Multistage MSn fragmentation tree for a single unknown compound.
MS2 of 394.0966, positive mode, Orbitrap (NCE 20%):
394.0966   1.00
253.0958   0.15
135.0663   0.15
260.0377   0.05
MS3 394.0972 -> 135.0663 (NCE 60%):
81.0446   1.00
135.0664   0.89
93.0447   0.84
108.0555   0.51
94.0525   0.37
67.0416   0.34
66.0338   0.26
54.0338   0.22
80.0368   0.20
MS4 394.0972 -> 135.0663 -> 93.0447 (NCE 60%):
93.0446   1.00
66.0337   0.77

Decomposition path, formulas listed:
C19H16N5O3S+ -(C13H9NO3S)-> C6H7N4+ -(CH2N2)-> C5H5N2+
Which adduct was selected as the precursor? [M+H]+. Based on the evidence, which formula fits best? C19H15N5O3S. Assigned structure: O=S(=O)(Nc1ccc(C(=O)Nc2nc3ccncc3[nH]2)cc1)c1ccccc1.
